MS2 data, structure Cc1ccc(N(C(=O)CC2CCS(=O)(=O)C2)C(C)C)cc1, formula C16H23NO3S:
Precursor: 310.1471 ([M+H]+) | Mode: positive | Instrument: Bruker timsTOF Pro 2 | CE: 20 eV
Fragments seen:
over 30%: 150.128 161.027 310.148 | 5 to 30%: 108.081 133.032 216.139 268.101 | up to 5%: 163.025 244.170 250.090
Ion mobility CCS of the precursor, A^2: 171.0
